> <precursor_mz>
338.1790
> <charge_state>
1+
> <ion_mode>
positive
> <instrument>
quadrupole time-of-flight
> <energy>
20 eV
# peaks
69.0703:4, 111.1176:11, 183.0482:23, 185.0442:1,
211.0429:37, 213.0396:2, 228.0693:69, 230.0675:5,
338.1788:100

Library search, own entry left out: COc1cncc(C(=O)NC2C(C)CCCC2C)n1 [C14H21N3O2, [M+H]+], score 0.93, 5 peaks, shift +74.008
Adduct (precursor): [M+H]+
Mass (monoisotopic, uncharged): 337.1712
Write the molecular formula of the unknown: C18H27NO3S
Fragment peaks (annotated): 228.0693 C10H14NO3S+; 211.0429 C10H11O3S+; 183.0482 C9H11O2S+; 111.1176 C8H15+; 69.0703 C5H9+
Write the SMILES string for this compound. CCS(=O)(=O)c1cccc(CC(=O)NC2CC(C)CC(C)C2)c1
